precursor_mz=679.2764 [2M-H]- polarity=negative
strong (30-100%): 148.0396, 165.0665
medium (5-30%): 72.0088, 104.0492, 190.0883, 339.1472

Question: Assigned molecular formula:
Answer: C19H20N2O4
Question: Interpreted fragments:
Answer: 165.0665 C8H9N2O2-; 148.0396 C8H6NO2-; 104.0492 C7H6N-
Question: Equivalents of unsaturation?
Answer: 11
Question: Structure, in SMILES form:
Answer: O=C(Cc1ccc2c(c1)CCCO2)NC(Cc1ccncc1)C(=O)O
Question: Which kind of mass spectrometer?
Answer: Bruker timsTOF Pro 2
Question: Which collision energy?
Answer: 60 eV
Question: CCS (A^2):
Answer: 247.7
